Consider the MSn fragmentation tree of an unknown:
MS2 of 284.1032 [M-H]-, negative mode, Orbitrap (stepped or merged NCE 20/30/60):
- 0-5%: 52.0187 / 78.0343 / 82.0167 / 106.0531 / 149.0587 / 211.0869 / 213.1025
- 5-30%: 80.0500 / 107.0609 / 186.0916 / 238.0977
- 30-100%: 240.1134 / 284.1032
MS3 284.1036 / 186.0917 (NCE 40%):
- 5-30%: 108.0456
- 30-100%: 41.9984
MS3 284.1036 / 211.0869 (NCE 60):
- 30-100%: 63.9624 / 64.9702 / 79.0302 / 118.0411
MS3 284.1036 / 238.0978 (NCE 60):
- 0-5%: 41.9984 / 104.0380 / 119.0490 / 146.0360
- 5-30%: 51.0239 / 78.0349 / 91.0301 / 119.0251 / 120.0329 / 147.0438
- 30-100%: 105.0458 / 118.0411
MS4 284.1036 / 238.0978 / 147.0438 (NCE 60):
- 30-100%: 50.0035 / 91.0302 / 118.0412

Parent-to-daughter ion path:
C15H14N3O3-, minus C2H3NO2 gives C13H11N2O-
C15H14N3O3-, minus CH2O2 gives C14H12N3O-, minus C7H7 gives C7H5N3O-
1. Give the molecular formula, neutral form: C15H15N3O3
2. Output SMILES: O=C(O)CCN(Cc1ccccc1)C(=O)c1ccnnc1
